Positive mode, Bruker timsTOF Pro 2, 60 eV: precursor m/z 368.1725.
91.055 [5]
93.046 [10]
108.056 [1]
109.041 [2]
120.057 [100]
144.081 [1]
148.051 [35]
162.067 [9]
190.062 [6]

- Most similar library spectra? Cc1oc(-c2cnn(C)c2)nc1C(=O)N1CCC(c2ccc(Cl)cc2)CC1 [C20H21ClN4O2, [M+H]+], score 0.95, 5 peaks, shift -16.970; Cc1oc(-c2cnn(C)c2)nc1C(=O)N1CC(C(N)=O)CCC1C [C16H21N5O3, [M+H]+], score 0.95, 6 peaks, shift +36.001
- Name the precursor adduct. [M+H]+
- Neutral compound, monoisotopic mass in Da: 367.1644
- What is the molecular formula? C19H21N5O3
- Molecular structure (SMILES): Cc1cccc(N(CCC(N)=O)C(=O)c2nc(-c3cnn(C)c3)oc2C)c1
